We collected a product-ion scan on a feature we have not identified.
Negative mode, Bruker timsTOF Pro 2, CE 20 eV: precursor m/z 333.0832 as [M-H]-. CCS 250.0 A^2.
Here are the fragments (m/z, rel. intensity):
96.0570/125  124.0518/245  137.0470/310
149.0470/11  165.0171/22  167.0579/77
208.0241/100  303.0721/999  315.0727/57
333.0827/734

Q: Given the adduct [M-H]-, what is the neutral mass? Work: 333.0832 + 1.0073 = 334.0905 Da.
The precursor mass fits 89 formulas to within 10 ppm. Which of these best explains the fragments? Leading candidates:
C9H15ClN8O4 0.0 ppm, 100%
C15H15FN4O2S +1.5 ppm, 100%
C14H14N4O6 -2.6 ppm, 100%
C10H10F4N8O -2.7 ppm, 100%
C12H13F3N4O4 +4.7 ppm, 100%
Explained-intensity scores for C15H15FN4O2S and C14H14N4O6 are indistinguishable; the molecular formula is C15H15FN4O2S (+1.5 ppm, RDBE 10).
MS2 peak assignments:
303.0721 C14H12FN4OS-, loss of formaldehyde (CH2O)
208.0241 C10H7FNOS-, loss of C5H7N3O
137.0470 C5H5N4O-, loss of C10H9FOS
124.0518 C5H6N3O-, loss of C10H8FNOS
96.0570 C4H6N3-, loss of C11H8FNO2S
Final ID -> Cc1nc(C(CO)NC(=O)c2sc3cccc(F)c3c2C)n[nH]1 | C15H15FN4O2S
